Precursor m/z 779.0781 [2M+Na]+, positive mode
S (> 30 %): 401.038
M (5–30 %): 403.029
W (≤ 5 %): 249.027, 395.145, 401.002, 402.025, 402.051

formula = C15H14N4O4S2
instrument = Bruker timsTOF Pro 2
collision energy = 60 eV
ccs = 249.0
